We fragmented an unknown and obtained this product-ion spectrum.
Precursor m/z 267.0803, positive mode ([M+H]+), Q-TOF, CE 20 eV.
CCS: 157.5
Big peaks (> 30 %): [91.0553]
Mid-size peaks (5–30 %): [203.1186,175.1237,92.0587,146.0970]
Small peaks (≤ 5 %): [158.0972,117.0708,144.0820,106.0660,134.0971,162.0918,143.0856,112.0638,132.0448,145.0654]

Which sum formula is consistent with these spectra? C12H14N2O3S
2D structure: Cc1noc(NS(=O)(=O)Cc2ccccc2)c1C
